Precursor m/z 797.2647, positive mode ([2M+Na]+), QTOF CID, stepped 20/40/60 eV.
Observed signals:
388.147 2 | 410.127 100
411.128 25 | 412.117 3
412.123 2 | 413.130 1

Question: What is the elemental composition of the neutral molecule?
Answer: C18H21N5O3S
